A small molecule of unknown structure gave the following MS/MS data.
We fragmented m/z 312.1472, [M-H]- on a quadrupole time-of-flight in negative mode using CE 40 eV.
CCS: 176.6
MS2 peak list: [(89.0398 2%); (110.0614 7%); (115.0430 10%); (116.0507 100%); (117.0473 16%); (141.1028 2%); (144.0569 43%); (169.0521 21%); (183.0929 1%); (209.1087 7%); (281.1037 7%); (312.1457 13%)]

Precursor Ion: C16H18N5O2-
Fragments: 281.1037 C15H13N4O2-; 169.0521 C9H5N4-; 144.0569 C8H6N3-; 117.0473 C7H5N2-; 110.0614 C6H8NO-
Formula: C16H19N5O2
Smiles: CNC(=O)C1CCCN(C(=O)c2nn[nH]c2-c2ccccc2)C1
